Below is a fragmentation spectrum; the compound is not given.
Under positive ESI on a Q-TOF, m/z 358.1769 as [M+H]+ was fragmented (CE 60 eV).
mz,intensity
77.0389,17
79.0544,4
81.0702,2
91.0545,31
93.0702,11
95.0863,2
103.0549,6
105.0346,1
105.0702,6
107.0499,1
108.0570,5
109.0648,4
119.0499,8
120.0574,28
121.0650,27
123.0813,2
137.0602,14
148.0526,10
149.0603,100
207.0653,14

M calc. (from [M+H]+): 358.1769 - 1.0073 = 357.1696 Da
For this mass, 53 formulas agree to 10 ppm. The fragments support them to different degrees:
C12H23N9O2S +0.2 ppm, 100%
C16H24FN3O5 -1.1 ppm, 100%
C19H23N3O4 +2.1 ppm, 100%
C17H28NO5P -2.5 ppm, 100%
Parsimony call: C19H23N3O4 (+2.1 ppm, RDBE 10) beats C12H23N9O2S, which covers the fragments equally but needs more heteroatom kinds.
Peak-by-peak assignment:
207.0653 C11H11O4+, loss of C8H13N3
149.0603 C9H9O2+, loss of C10H15N3O2
137.0602 C8H9O2+, loss of C11H15N3O2
121.0650 C8H9O+, loss of C11H15N3O3
120.0574 C6H6N3+, loss of C13H18O4
91.0545 C7H7+, loss of C12H17N3O4
77.0389 C6H5+, loss of C13H19N3O4; phenyl
Each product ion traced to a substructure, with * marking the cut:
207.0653 *C(=O)c1cc(C)c(OCC(=O)O)c(C)c1
149.0603 *Oc1c(C)cc(C(*)=O)cc1C
121.0650 *Oc1c(C)cc(*)cc1C
The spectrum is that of 2-{2,6-dimethyl-4-[3-(1H-pyrazol-1-yl)piperidine-1-carbonyl]phenoxy}acetic acid, C19H23N3O4, SMILES Cc1cc(C(=O)N2CCCC(n3cccn3)C2)cc(C)c1OCC(=O)O.
